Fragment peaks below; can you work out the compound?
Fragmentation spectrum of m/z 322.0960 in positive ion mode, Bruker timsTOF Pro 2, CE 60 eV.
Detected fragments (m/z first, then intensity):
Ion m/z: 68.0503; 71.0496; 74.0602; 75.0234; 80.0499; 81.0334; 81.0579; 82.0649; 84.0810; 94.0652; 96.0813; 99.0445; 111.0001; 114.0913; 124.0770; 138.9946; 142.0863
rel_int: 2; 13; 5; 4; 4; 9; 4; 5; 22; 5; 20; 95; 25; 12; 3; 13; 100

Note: [M+H]+ assumed; M = 322.0960 - 1.0073 = 321.0887 Da.
Of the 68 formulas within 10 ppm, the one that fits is C15H16ClN3O3 (+2.2 ppm, RDBE 9).
Peak-by-peak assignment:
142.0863 C7H12NO2+, loss of C8H5ClN2O
114.0913 C6H12NO+, loss of C9H5ClN2O2
111.0001 C6H4Cl+, loss of C9H13N3O3
99.0445 C5H7O2+, loss of C10H10ClN3O
96.0813 C6H10N+, loss of C9H7ClN2O3
84.0810 C5H10N+, loss of C10H7ClN2O3; tetrahydropyridinium (piperidine type)
71.0496 C4H7O+, loss of C11H10ClN3O2
Structural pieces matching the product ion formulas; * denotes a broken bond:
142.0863 *CN1CCCC(C(=O)O)C1
114.0913 *C(=O)C1CCCN(*)C1
111.0001 *c1cccc(Cl)c1
96.0813 *CN1CCCC(*)C1
Identified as O=C(O)C1CCCN(Cc2noc(-c3cccc(Cl)c3)n2)C1 (molecular formula C15H16ClN3O3).
